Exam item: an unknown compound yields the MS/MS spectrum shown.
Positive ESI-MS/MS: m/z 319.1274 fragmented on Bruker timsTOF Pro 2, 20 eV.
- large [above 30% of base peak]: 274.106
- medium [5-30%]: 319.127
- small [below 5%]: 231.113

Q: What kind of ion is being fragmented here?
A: [M+H]+
Q: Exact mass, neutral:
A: 318.1191
Q: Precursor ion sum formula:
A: C14H18F3N2O3+
Q: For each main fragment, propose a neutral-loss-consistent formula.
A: 274.106 C13H15F3NO2+
Q: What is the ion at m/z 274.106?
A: C13H15F3NO2+
Q: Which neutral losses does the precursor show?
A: CH3NO (formamide (or NH3 + CO)) to 274.106
Q: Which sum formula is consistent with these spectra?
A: C14H17F3N2O3
Q: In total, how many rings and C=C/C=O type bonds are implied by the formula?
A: 6
Q: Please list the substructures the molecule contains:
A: amide, tertiary amine, benzene ring, morpholine, trifluoromethyl
Q: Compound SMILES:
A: NC(=O)C1COCCN1CCOc1ccccc1C(F)(F)F
